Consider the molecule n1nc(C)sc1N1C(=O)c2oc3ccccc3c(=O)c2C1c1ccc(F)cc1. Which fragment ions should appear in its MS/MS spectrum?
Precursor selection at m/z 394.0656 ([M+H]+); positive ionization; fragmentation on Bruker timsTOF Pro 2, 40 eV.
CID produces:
(270.034,100), (298.029,74) C14H8N3O3S+, (99.002,72) C3H3N2S+, (142.008,38), (253.067,27) C16H10FO2+, (246.050,20), (394.068,16) C20H13FN3O3S+, (251.051,14) C16H8FO2+, (133.045,12), (266.062,12) C16H9FNO2+, (366.071,11) C19H13FN3O2S+, (238.068,10), (294.056,8) C17H9FNO3+, (279.046,7) C17H8FO3+, (230.014,6), (225.071,6) C15H10FO+
CCS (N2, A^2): 186.1
